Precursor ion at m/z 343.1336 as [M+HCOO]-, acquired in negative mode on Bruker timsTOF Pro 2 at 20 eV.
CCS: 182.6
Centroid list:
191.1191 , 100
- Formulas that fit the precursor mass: C14H22N2O3S (+1.0 ppm), C13H24ClFO4 (+2.3 ppm), C11H21ClF2N4O (-6.0 ppm), C14H22F4S (-8.2 ppm), C14H19FN2O4 (+8.4 ppm); 33 CHNOPSFCl formulas within 10 ppm
- Molecular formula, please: C14H22N2O3S
- Any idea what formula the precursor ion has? C15H23N2O5S-
- Give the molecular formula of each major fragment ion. 191.1191 C11H15N2O-
- How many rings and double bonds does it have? 5
- Identify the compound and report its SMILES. Cc1cccc(C(C)NC(=O)NCCS(C)(=O)=O)c1C
